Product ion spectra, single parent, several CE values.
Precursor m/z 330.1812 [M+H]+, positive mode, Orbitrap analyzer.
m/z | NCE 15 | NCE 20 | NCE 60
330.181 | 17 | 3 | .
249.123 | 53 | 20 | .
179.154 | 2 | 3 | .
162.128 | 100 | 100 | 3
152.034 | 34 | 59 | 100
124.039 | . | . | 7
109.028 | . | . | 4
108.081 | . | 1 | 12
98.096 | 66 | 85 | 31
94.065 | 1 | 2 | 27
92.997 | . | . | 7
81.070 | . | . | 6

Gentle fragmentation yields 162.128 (C11H16N+) as the main ion, while stronger fragmentation makes 152.034 (C7H6NO3+) the main ion.
1. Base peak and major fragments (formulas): 249.123 C13H17N2O3+, 162.128 C11H16N+, 152.034 C7H6NO3+, 108.081 C7H10N+, 98.096 C6H12N+, 94.065 C6H8N+
2. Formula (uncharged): C18H23N3O3
3. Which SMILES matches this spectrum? COc1cc(=O)[nH]cc1C(=O)N1CCCCCC1c1cccn1C
